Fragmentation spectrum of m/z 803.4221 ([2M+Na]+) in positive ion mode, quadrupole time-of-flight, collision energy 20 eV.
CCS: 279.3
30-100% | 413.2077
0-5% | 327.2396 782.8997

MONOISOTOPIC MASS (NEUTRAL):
390.2168
Candidate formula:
C22H26N6O
